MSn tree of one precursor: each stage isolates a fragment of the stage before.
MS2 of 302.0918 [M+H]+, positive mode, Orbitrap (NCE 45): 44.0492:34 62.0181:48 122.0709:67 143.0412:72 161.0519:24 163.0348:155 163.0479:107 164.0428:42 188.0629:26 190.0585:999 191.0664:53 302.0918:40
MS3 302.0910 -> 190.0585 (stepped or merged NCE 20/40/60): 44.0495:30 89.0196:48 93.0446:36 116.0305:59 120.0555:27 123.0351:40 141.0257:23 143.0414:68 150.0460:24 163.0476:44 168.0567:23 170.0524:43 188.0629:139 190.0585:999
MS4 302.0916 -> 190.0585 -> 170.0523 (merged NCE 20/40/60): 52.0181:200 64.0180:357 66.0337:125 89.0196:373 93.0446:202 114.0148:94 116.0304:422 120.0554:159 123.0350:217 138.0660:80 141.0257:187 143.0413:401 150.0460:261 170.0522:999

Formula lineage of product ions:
C13H12F4N3O+ -(C6H5FO)-> C7H7F3N3+ -(FH)-> C7H6F2N3+
FORMULA: C13H11F4N3O
SMILES: Fc1ccc(OCCNc2cc(C(F)(F)F)ncn2)cc1
